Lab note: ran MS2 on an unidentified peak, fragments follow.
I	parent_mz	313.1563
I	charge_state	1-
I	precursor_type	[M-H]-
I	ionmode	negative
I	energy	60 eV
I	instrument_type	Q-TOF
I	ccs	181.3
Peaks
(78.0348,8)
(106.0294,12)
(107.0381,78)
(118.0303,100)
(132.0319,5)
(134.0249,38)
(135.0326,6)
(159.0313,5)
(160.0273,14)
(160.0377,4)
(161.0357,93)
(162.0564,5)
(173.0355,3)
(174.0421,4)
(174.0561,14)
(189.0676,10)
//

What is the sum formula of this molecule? C18H22N2O3
Q: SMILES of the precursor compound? COc1ccc(NC(=O)CC2C=CCC2)c(C(=O)NC2CC2)c1
